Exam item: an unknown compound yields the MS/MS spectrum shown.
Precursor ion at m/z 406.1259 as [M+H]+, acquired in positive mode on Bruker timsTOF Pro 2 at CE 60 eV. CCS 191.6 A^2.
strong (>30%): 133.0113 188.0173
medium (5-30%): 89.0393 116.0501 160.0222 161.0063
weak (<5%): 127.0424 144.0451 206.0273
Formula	C19H23N3O3S2
Smiles	C1(S(=O)(=O)N2CCCC2)CCN(C(=O)c2ncsc2-c2ccccc2)CC1
